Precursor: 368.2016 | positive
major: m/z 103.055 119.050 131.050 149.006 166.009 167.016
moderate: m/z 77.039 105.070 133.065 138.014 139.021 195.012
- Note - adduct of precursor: [M+H]+
- Formula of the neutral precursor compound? C18H29N3O3S
- What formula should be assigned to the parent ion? C18H30N3O3S+
- Loss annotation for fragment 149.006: C10H25N3O2
- Putative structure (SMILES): CCCN(C(=O)c1cc(C)c(C)c(S(=O)(=O)N(C)C)c1)C1CCNC1
- Name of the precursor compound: 3-(dimethylsulfamoyl)-4,5-dimethyl-N-propyl-N-(pyrrolidin-3-yl)benzamide
- Instrument: Bruker timsTOF Pro 2
- Collision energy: 60 eV
